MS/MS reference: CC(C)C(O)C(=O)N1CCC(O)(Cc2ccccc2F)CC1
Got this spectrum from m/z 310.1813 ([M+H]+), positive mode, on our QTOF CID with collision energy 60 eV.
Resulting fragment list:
Ion m/z: 83.0299, 101.0395, 103.0553, 109.0454, 115.0547, 121.0451, 123.0612, 127.0550, 130.0665, 133.0456, 135.0482, 135.0611, 146.0533, 147.0610, 150.0720, 159.0610, 160.0690, 163.0918, 176.0880
Relative intensity: 9, 4, 7, 100, 9, 5, 14, 17, 4, 26, 9, 21, 26, 25, 9, 8, 11, 4, 9
ann: -, -, -, C7H6F+, C9H7+, C8H6F+, C8H8F+, -, -, C9H6F+, -, C9H8F+, C10H7F+, C10H8F+, C9H9FN+, C11H8F+, C11H9F+, C11H12F+, C11H11FN+
CCS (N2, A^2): 173.4
